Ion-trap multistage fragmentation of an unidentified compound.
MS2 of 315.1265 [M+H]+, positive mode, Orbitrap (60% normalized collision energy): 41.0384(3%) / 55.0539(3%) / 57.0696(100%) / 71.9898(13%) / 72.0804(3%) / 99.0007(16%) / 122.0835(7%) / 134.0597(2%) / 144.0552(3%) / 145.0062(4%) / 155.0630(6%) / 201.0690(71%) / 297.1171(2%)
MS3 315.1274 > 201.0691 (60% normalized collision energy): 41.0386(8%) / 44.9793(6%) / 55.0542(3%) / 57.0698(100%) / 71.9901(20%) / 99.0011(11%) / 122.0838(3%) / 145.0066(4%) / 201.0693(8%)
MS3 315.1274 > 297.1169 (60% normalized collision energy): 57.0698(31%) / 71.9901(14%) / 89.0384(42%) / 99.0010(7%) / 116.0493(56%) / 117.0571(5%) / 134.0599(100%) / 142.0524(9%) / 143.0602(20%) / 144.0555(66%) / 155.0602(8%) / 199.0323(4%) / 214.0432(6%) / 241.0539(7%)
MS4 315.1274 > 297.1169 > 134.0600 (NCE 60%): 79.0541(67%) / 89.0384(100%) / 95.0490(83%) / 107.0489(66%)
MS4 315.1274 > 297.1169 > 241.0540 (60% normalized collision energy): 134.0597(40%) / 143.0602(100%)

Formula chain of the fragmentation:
C16H19N4OS+ -(H2O)-> C16H17N4S+ -(C4H8)-> C12H9N4S+
formula	C16H18N4OS
smiles	CC(C)CNc1nc(C(=O)Nc2cccc3[nH]ccc23)cs1
